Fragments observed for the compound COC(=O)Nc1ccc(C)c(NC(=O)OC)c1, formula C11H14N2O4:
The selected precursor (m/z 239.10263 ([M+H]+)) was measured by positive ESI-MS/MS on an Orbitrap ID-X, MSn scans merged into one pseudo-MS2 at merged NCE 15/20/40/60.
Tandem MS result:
m/z = 51.02288 65.03846 77.03843 78.03370 92.04931 95.04897 96.04423 104.03678 104.04928 105.04454 119.06020 120.04419 132.03170 132.04420 147.05509 149.04675 149.07072 160.02662 175.05009 207.07627
Rel. Int. = 6 8 21 4 18 13 4 7 23 4 4 13 6 27 45 9 4 13 100 57
ann = - - [C6H5+] - - - - - [C7H6N+] - [C7H7N2+] [C7H6NO+] - [C8H6NO+] [C8H7N2O+] [C8H7NO2+] [C8H9N2O+] [C8H4N2O2+] [C9H7N2O2+] [C10H11N2O3+]
